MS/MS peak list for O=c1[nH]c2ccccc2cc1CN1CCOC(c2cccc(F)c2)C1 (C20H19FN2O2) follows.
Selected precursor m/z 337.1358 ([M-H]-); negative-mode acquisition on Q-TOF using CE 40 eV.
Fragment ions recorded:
+++, >30%:
157.053
++, 5-30%:
137.041 / 158.060 / 185.071 / 337.137
+, <5%:
95.031 / 144.045 / 150.072 / 171.057 / 213.103
